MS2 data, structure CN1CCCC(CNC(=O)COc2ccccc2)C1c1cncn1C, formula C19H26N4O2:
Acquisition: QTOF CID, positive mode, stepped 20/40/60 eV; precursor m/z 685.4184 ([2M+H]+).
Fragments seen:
# +++ over 30%
343.213
# ++ 5 to 30%
83.062, 110.098
# + up to 5%
137.107, 180.148, 312.171
